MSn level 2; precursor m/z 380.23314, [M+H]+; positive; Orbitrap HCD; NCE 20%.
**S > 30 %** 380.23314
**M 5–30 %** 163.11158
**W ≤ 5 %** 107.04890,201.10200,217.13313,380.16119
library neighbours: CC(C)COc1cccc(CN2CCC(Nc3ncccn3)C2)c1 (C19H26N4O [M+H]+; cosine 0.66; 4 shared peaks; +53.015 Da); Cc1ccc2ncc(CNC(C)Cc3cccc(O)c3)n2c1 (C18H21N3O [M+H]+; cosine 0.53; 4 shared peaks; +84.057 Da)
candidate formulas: C23H29N3O2 (-0.3 ppm), C10H28F3N9O3 (-2.3 ppm), C20H30FN3O3 (-3.3 ppm); 16 CHNOPSFCl formulas within 5 ppm
formula: C23H29N3O2
fragments: 163.11158 C11H15O+, 107.04890 C7H7O+
groups: amide; benzene ring; imidazole
smiles: CCCCOc1ccc(CNC(=O)CCc2ccc3nc(CC)[nH]c3c2)cc1
name: N-[(4-BUTOXYPHENYL)METHYL]-3-(2-ETHYL-1H-1,3-BENZODIAZOL-5-YL)PROPANAMIDE
